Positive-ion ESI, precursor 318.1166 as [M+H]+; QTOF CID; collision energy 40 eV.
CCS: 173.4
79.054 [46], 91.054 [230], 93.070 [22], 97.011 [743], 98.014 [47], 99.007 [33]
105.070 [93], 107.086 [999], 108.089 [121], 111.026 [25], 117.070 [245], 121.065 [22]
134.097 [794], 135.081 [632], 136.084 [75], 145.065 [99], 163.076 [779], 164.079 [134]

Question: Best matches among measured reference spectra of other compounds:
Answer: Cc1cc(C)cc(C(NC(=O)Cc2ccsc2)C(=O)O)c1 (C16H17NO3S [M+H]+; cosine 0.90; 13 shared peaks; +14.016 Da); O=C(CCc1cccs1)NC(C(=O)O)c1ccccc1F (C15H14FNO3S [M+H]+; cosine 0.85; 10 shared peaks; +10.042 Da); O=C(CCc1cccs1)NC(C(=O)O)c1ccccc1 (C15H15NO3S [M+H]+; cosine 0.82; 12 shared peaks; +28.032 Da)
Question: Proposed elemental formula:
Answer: C17H19NO3S
Question: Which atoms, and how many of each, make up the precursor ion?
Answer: C17H20NO3S+
Question: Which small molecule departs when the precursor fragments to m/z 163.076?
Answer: C7H9NOS
Question: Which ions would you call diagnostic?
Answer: 91.054 = benzyl/tropylium
Question: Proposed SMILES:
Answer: Cc1ccc(C(NC(=O)CCc2cccs2)C(=O)O)cc1C
